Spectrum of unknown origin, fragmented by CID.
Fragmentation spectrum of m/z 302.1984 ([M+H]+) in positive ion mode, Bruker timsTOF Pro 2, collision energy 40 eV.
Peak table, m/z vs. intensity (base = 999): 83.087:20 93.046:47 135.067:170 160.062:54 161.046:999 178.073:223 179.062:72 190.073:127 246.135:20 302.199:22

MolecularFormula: C16H23N5O. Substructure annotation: amide; pyrrolidine; pyrimidine. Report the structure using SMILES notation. C(C)(C)(C)CC1CCCN1C(=O)c1nc2nccc(C)n2n1.
